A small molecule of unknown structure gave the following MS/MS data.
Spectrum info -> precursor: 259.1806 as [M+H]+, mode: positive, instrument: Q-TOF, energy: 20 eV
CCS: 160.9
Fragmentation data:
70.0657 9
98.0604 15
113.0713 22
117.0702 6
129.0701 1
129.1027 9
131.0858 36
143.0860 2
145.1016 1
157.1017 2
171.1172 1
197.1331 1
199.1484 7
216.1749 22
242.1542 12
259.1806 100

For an [M+H]+ ion, the uncharged species has mass 259.1806 - 1.0073 = 258.1733 Da.
Searched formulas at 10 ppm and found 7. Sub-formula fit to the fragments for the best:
C16H22N2O +0.4 ppm, 100%
C13H23FN2O2 -4.0 ppm, 37%
C9H19FN8 +6.4 ppm, 36%
C16H22N2O explains the most fragment signal, so it is taken as the formula (+0.4 ppm, 7 rings plus double bonds).
Main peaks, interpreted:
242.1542 C16H20NO+, loss of ammonia (H3N)
216.1749 C15H22N+, loss of isocyanic acid (CHNO)
199.1484 C15H19+, loss of CH4N2O
131.0858 C10H11+, loss of C6H12N2O
129.1027 C6H13N2O+, loss of C10H10
117.0702 C9H9+, loss of C7H14N2O
113.0713 C5H9N2O+, loss of C11H14
98.0604 C5H8NO+, loss of C11H15N
70.0657 C4H8N+, loss of C12H15NO; pyrrolinium (proline/pyrrolidine immonium)
Bond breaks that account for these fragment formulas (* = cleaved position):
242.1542 *C(=O)N1CCCC1CC1CCCc2ccccc21
216.1749 *N1CCCC1CC1CCCc2ccccc21
199.1484 *CCCC(*)CC1CCCc2ccccc21
131.0858 *C1CCCc2ccccc21
Solution: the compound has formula C16H22N2O and SMILES NC(=O)N1CCCC1CC1CCCc2ccccc21.
